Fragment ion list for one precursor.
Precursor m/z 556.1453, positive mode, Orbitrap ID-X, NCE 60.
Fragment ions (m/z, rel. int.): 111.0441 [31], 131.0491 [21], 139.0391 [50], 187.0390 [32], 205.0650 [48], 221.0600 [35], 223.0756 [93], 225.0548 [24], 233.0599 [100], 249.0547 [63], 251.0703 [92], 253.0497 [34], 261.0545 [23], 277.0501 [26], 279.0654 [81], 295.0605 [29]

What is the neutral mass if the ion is [M+NH4]+? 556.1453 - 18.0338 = 538.1115 Da.
We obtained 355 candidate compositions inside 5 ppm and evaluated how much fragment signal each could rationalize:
C22H19N8O7P +0.1 ppm, 100%
C30H25Cl2FO4 +0.2 ppm, 100%
C23H19ClN8O6 -0.2 ppm, 100%
C23H18F4N4O7 +0.6 ppm, 100%
C27H22O12 +0.6 ppm, 100%
Coverage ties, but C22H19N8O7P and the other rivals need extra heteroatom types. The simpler C27H22O12 is right (+0.6 ppm; RDBE 17).
Explained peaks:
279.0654 C17H11O4+, loss of C10H15NO8
251.0703 C16H11O3+, loss of C11H15NO9
249.0547 C16H9O3+, loss of C11H17NO9
233.0599 C16H9O2+, loss of C11H17NO10
223.0756 C15H11O2+, loss of C12H15NO10
221.0600 C15H9O2+, loss of C12H17NO10
139.0391 C7H7O3+, loss of C20H19NO9
Substructures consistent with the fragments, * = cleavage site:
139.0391 *OC(*)c1ccc(O)c(O)c1
Spectrum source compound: O=C(O)C=Cc1ccc(O)c2c1C(C(=O)OC(Cc1ccc(O)c(O)c1)C(=O)O)C(c1ccc(O)c(O)c1)O2, C27H22O12.
